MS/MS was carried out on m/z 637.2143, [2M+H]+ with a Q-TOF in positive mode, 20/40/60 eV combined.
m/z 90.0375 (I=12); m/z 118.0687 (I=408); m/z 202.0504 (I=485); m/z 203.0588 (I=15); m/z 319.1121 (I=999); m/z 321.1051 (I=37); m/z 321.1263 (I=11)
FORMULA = C16H18N2O3S
FRAGMENTS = 202.0504 C11H8NO3+; 118.0687 C5H12NS+
SMILES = COc1ccc2c(O)c(C(=O)N3CCCSCC3)cnc2c1
NAME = 7-methoxy-3-(1,4-thiazepane-4-carbonyl)quinolin-4-ol
